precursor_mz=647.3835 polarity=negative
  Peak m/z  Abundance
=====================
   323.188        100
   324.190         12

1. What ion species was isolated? [2M-H]-
2. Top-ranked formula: C19H24N4O
3. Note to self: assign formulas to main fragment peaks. 323.188 C19H23N4O-
4. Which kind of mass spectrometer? Bruker timsTOF Pro 2
5. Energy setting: 20 eV
6. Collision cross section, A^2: 271.3
